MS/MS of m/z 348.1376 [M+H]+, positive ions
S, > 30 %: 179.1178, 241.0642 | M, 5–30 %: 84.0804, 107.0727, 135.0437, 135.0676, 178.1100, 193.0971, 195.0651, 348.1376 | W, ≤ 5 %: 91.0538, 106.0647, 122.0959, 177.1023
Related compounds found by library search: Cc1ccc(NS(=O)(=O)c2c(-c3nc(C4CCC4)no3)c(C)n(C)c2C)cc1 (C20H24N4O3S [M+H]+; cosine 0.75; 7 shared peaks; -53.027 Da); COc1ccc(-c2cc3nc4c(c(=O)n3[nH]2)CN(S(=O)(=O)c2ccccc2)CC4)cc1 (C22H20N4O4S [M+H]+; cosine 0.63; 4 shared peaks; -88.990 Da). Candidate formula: C17H21N3O3S. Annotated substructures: lactam, aniline nitrogen, sulfonamide, benzene ring. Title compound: 2-ETHYL-N-(3-METHYLPHENYL)-1-OXO-1H,2H,3H,4H,5H-PYRROLO[1,2-A][1,4]DIAZEPINE-8-SULFONAMIDE. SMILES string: CCN1CCCn2cc(S(=O)(=O)Nc3cccc(C)c3)cc2C1=O. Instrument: Orbitrap ID-X. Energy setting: NCE 30.
